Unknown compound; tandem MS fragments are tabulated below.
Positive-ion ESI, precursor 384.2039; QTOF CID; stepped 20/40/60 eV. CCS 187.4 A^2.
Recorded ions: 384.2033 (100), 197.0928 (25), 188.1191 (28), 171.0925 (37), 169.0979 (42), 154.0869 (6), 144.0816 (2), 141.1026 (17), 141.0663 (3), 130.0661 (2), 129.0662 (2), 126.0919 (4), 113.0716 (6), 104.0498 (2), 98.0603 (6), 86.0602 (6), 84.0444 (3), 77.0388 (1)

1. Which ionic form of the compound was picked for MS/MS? [M+H]+
2. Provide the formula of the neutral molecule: C20H25N5O3
3. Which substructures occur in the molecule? amide, imide, urea, benzene ring, pyrazole
4. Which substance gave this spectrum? 4-(4,4-dimethyl-2,5-dioxoimidazolidin-1-yl)-N-[2-(1-phenyl-1H-pyrazol-4-yl)ethyl]butanamide
5. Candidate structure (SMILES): CC1(C)NC(=O)N(CCCC(=O)NCCc2cnn(-c3ccccc3)c2)C1=O
